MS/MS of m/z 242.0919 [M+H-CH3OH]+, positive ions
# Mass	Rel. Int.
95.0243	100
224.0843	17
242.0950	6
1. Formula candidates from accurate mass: C14H15N3O3 (-1.8 ppm), C11H22ClF2NS (-7.7 ppm), C13H20ClNO3 (-8.5 ppm), C10H19N5S2 (+9.7 ppm); 22 CHNOPSFCl formulas within 10 ppm
2. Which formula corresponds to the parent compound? C14H15N3O3
3. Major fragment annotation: 95.0243 C4H3N2O+
4. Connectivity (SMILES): COC(=O)CCc1cccc(NC(=O)c2cc[nH]n2)c1
5. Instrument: Bruker timsTOF Pro 2
6. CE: stepped 20/40/60 eV
7. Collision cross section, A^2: 148.9
